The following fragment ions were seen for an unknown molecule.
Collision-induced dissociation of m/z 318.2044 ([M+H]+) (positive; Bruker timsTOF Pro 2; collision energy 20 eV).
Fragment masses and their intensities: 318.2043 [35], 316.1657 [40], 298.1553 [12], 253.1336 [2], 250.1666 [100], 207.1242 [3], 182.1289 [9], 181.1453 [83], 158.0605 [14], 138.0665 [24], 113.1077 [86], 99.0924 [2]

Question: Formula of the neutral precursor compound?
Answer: C15H23N7O
Question: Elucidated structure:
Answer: CCN1CCN(C(=O)NCCn2cccn2)CC1c1ncc[nH]1
Question: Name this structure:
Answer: 4-ethyl-3-(1H-imidazol-2-yl)-N-[2-(1H-pyrazol-1-yl)ethyl]piperazine-1-carboxamide
